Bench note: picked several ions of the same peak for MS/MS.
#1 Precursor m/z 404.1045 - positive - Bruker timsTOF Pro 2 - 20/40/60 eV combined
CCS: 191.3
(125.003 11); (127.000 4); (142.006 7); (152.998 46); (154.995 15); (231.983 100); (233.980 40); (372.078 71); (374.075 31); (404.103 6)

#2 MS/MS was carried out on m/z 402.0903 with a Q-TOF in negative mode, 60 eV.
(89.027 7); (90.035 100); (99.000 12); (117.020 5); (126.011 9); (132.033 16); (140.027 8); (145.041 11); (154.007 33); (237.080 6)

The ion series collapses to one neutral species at 403.0972 from 404.1045 as [M+H]+; 403.0976 from 402.0903 as [M-H]-.
Assigned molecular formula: C16H22ClN3O5S. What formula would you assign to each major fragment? from the [M-H]- precursor, 154.007 C7H5ClNO-; 145.041 C8H5N2O-; 140.027 C7H7ClN-; 126.011 C6H5ClN-; 90.035 C6H4N-. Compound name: methyl 4-{[(4-chloro-3-methanesulfonamidophenyl)formamido]methyl}piperidine-1-carboxylate. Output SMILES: COC(=O)N1CCC(CNC(=O)c2ccc(Cl)c(NS(C)(=O)=O)c2)CC1.
